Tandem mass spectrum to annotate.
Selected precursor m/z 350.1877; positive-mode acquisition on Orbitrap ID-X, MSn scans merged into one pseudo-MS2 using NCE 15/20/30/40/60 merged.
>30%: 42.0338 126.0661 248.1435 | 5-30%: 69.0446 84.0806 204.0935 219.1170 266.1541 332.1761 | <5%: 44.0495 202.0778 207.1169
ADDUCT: [M+H]+
FORMULA: C21H23N3O2
NAME: 4-{[1,1'-biphenyl]-4-yl}-1-[(3-methyl-1,2,4-oxadiazol-5-yl)methyl]piperidin-4-ol
SMILES: Cc1noc(CN2CCC(O)(c3ccc(-c4ccccc4)cc3)CC2)n1
